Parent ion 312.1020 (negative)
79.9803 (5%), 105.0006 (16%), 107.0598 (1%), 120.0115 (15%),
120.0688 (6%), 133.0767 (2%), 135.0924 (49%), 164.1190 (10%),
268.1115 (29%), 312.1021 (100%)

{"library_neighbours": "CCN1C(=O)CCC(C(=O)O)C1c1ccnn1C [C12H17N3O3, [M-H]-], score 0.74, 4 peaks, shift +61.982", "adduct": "[M-H]-", "neutral_mass": "313.1096", "candidate_formulas": "C13H19N3O4S (-1.1 ppm), C10H20FN3O5S (-4.8 ppm), C13H19F4NOS (-9.8 ppm); 47 CHNOPSFCl formulas within 10 ppm", "formula": "C13H19N3O4S", "precursor_ion": "C13H18N3O4S-", "fragments": "268.1115 C12H18N3O2S-; 164.1190 C9H14N3-; 135.0924 C8H11N2-; 120.0115 C3H6NO2S-; 105.0006 C3H5O2S-", "groups": "carboxylic acid; sulfonamide; piperidine; imidazole", "smiles": "C1CN(S(=O)(=O)C2CC2)CCC1c1nc(C)c(C(=O)O)[nH]1", "instrument": "Bruker timsTOF Pro 2", "collision_energy": "20/40/60 eV combined", "ccs": "182.6"}
